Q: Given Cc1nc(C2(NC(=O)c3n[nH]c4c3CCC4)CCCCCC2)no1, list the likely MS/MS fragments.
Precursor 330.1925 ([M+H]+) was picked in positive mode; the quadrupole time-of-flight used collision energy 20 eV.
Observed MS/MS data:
mz = np.array([330.193, 246.161, 179.119, 152.083, 137.108, 135.056, 112.113])
h = np.array([13, 21, 13, 100, 21, 48, 2])
Ion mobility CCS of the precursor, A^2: 180.9
